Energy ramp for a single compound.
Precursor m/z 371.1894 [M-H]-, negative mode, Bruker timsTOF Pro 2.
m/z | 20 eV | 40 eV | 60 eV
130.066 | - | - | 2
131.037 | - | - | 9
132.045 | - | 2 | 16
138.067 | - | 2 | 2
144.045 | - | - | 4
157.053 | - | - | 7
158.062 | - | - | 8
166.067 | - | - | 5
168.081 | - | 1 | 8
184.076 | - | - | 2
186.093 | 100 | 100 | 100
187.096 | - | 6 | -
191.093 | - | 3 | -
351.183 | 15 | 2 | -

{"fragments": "351.183 C20H23N4O2-; 186.093 C12H12NO-; 132.045 C8H6NO-", "formula": "C20H25FN4O2", "smiles": "COCc1nc2n(n1)CC(NC(=O)C1(c3ccccc3F)CCCC1)CC2"}
